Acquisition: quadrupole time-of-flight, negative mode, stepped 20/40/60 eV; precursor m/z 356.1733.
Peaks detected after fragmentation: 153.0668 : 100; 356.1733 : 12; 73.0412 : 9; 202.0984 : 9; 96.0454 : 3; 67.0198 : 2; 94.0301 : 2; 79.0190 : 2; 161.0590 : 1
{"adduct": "[M-H]-", "neutral_mass": "357.1801", "precursor_ion": "C18H22N5O3-", "formula": "C18H23N5O3", "smiles": "Cn1nccc1C1C(NCC(=O)NCc2ccco2)CC(=O)N1C1CC1"}
